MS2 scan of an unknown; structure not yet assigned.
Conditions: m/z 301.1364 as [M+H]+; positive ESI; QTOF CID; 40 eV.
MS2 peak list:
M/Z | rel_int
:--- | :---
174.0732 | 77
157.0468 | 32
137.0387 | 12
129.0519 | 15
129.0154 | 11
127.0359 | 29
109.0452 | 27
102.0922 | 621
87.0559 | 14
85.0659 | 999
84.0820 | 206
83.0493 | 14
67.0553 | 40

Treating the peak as [M+H]+ leaves a neutral of 301.1364 - 1.0073 = 300.1291 Da.
formula_candidates=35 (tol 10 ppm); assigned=C14H18F2N2O3; error=+1.9 ppm; rdbe=6
Can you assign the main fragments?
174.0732 C8H10F2NO+, loss of C6H9NO2
157.0468 C8H7F2O+, loss of C6H12N2O2
102.0922 C5H12NO+, loss of C9H7F2NO2
85.0659 C5H9O+, loss of C9H10F2N2O2
84.0820 C5H10N+, loss of C9H9F2NO3
67.0553 C5H7+, loss of C9H12F2N2O3
Our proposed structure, C1CCC(CNC(=O)NCCOc2ccc(F)cc2F)O1, matches the formula C14H18F2N2O3.
